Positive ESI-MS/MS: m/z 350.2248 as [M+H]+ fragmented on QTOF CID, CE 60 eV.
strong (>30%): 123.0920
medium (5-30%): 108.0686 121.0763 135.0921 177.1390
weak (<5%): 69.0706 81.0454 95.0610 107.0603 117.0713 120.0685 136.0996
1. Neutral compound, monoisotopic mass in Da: 349.2166
2. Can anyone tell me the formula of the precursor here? C19H29FN3O2+
3. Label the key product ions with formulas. 177.1390 C11H17N2+; 123.0920 C7H11N2+; 108.0686 C6H8N2+
4. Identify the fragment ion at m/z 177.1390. C11H17N2+
5. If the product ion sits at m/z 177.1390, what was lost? C8H12FNO2
6. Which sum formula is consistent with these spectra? C19H28FN3O2
7. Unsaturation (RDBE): 7
8. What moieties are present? amide, imidazole
9. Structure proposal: CC1(C)CN(C(=O)C2(CF)CCOCC2)C1c1nccn1CC1CC1
